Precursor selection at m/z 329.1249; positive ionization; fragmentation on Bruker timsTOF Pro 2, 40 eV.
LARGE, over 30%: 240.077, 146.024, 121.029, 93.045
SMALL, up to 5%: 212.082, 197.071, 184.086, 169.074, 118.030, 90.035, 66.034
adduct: [M+H]+
precursor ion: C16H17N4O4+
formula: C16H16N4O4
smiles: c1cc(NC(=O)c2ccnc(C)n2)ccc1C(=O)NCCC(=O)O
